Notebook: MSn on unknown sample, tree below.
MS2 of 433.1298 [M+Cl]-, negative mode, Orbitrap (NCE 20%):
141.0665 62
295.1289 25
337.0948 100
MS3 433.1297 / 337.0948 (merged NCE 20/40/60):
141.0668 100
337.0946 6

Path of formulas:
C19H27Cl2N2O5-, minus C3H9ClO gives C16H18ClN2O4-
Formula: C19H27ClN2O5
Class: Organic acids and derivatives > Peptidomimetics > Hybrid peptides
Smiles: COC(=O)CC(NC(=O)C(NC(=O)OC(C)C)C(C)C)c1ccc(Cl)cc1
Name: (S,S)-Valifenalate
